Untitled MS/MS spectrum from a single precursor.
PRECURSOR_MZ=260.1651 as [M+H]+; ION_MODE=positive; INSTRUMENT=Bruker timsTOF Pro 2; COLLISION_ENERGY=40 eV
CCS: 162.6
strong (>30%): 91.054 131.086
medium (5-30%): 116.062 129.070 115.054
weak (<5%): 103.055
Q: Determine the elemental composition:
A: C16H21NO2
Q: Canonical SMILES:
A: CN(CC1CC1c1ccccc1)C1CC(C(=O)O)C1
Q: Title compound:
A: (1s,3s)-3-{methyl[(2-phenylcyclopropyl)methyl]amino}cyclobutane-1-carboxylic acid
